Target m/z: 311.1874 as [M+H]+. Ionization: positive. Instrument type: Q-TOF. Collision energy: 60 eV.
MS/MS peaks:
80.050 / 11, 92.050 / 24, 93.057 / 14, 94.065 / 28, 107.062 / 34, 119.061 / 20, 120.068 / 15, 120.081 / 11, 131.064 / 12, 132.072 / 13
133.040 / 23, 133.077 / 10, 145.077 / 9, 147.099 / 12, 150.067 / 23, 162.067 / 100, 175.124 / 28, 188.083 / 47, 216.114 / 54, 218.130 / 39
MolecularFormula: C18H22N4O. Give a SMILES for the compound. Cc1cccc(C(=O)NCc2ccc(N3CCCCC3)nc2)n1. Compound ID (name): 6-methyl-N-{[6-(piperidin-1-yl)pyridin-3-yl]methyl}pyridine-2-carboxamide.
